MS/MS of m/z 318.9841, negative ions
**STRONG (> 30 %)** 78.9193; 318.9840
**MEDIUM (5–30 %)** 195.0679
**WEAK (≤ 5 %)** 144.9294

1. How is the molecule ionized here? [M-H]-
2. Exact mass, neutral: 319.9909
3. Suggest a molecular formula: C12H9BrN4O2
4. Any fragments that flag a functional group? 78.9193 = bromide
5. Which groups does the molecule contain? pyridine, furan, pyrazole, aryl bromide
6. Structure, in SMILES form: n1ccc(=NC(=O)c2ccoc2Br)c2c[nH]n(C)c1-2
7. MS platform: Bruker timsTOF Pro 2
8. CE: 20/40/60 eV combined
9. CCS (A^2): 160.1
